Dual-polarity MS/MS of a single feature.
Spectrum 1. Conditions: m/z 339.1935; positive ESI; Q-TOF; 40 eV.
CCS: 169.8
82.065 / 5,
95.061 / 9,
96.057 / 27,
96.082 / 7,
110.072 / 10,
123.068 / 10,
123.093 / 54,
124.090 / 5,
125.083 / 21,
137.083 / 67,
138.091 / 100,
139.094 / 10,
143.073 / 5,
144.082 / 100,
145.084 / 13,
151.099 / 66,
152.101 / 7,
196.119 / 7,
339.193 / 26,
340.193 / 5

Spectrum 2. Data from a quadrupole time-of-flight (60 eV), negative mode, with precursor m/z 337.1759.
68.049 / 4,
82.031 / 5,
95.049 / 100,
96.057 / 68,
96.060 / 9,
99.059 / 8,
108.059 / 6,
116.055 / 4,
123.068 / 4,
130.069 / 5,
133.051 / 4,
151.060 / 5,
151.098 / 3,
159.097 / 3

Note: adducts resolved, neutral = 338.1862 from 339.1935 as [M+H]+; 338.1832 from 337.1759 as [M-H]-.
Formula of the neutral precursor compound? C18H22N6O. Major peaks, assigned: from the [M-H]- precursor, 151.060 C6H7N4O-; 133.051 C6H5N4-; 68.049 C4H6N-. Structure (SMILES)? Cc1nnc2n1CCN(CC(=O)NCCc1c[nH]c3ccccc13)C2.
